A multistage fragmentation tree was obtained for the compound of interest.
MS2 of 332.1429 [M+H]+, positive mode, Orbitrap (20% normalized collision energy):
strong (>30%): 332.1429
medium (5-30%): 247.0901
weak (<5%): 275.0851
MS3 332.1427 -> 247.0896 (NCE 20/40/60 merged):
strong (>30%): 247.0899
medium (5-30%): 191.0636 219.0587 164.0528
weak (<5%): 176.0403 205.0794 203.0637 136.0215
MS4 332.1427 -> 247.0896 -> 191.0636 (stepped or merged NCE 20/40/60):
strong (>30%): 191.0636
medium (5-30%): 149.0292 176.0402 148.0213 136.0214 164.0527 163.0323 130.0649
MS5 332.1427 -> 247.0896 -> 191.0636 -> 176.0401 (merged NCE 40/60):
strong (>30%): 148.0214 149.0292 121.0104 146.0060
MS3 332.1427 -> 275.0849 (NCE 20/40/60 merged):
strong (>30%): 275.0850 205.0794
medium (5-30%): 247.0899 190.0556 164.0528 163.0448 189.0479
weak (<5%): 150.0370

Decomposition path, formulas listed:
C17H22N3O2S+ -(C4H7NO)-> C13H15N2OS+ -(C3H4O)-> C10H11N2S+ -(CH3)-> C9H8N2S+
C17H22N3O2S+ -(C3H7N)-> C14H15N2O2S+
{"formula": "C17H21N3O2S", "smiles": "CCc1cccc2sc(N3CCOC(C(=O)NC4CC4)C3)nc12", "name": "N-cyclopropyl-4-(4-ethyl-1,3-benzothiazol-2-yl)morpholine-2-carboxamide"}
